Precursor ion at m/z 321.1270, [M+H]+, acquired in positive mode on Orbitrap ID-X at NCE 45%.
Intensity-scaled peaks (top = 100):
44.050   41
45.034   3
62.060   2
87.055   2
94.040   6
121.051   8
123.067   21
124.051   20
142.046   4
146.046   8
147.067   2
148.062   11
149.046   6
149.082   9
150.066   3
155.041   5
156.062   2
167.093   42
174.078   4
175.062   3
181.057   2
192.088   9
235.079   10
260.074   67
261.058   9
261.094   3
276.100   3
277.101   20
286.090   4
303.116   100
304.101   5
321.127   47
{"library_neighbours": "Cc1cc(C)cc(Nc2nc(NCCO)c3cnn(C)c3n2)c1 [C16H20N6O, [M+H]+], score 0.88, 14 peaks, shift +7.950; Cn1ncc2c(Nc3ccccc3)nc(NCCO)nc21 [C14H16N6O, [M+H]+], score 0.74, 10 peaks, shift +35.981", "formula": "C14H14F2N6O", "fragments": "304.101 C14H12F2N5O+; 303.116 C14H13F2N6+; 277.101 C12H11F2N6+; 260.074 C12H8F2N5+; 192.088 C8H10N5O+; 148.062 C6H6N5+; 146.046 C6H4N5+; 44.050 C2H6N+", "rdbe": "10", "groups": "alcohol; aniline nitrogen; benzene ring; pyrazole; pyrimidine; aryl fluoride", "smiles": "N(CCO)c1nc(Nc2ccc(F)c(F)c2)nc2c1cnn2C"}
